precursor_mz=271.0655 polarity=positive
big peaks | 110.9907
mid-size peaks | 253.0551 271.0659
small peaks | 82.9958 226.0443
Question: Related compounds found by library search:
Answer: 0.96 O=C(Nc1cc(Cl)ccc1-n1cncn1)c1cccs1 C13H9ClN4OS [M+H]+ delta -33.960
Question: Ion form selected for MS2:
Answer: [M+H]+
Question: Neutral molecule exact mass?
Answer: 270.0575
Question: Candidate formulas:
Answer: C10H17ClFO3P (-2.1 ppm), C13H10N4OS (+2.6 ppm), C10H8F6N2 (-3.5 ppm), C12H15ClN2OS (-4.2 ppm), C8H16FN2O3PS (-7.8 ppm); 33 CHNOPSFCl formulas within 10 ppm
Question: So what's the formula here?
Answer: C13H10N4OS
Question: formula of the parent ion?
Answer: C13H11N4OS+
Question: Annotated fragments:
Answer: 253.0551 C13H9N4S+, 110.9907 C5H3OS+, 82.9958 C4H3S+
Question: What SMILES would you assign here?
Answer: O=C(Nc1ccccc1-n1cncn1)c1cccs1
Question: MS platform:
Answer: Bruker timsTOF Pro 2
Question: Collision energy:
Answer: 20/40/60 eV combined
Question: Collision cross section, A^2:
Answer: 159.8
